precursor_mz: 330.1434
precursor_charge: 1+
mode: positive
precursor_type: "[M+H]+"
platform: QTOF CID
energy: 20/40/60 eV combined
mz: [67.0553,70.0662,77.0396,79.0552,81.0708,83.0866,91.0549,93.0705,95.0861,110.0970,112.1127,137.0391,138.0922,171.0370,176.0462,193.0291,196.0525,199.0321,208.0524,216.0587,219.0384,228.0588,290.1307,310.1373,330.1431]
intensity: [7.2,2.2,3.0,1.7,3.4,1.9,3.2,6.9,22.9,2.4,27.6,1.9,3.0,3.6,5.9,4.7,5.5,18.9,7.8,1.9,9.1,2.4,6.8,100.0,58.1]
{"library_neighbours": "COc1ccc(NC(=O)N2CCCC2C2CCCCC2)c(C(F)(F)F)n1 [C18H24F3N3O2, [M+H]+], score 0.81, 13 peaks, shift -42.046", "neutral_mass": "329.1351", "candidate_formulas": "C10H16FN9O3 (+0.3 ppm), C15H18F3N3O2 (+3.1 ppm), C15H21F2N3OS (-3.7 ppm), C13H15N9O2 (+3.8 ppm), C10H19N9O2S (-6.4 ppm); 48 CHNOPSFCl formulas within 10 ppm", "formula": "C15H18F3N3O2", "fragments": "310.1373 C15H18F2N3O2+; 290.1307 C15H17FN3O2+; 219.0384 C8H6F3N2O2+; 208.0524 C9H7FN3O2+; 199.0321 C8H5F2N2O2+; 112.1127 C7H14N+; 95.0861 C7H11+; 67.0553 C5H7+", "rdbe": "7", "smiles": "COc1ccc(NC(=O)N2CCC(C3CC3)C2)c(C(F)(F)F)n1"}
